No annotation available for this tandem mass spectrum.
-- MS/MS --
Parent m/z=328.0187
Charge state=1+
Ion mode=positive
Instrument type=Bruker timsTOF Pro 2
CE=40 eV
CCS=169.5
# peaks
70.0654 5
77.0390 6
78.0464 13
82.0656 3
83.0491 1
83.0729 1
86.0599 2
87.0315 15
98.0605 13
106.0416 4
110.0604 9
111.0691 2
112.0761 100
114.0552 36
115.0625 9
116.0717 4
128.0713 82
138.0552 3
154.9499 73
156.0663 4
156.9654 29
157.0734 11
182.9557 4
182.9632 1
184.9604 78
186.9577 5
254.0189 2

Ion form [M+H]+; neutral M computed as 328.0187 - 1.0073 = 327.0114.
The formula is C13H14BrNO4 (+2.5 ppm, RDBE 7).
Going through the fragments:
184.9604 C7H6BrO+, loss of C6H9NO3
156.9654 C6H6Br+, loss of C7H9NO4
154.9499 C6H4Br+, loss of C7H11NO4
128.0713 C6H10NO2+, loss of C7H5BrO2
114.0552 C5H8NO2+, loss of C8H7BrO2
112.0761 C6H10NO+, loss of C7H5BrO3
98.0605 C5H8NO+, loss of C8H7BrO3
87.0315 C3H5NO2+, loss of C10H10BrO2
78.0464 C6H6+, loss of C7H9BrNO4
Match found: C13H14BrNO4 / O=C(O)C1CCN(C(=O)COc2cccc(Br)c2)C1
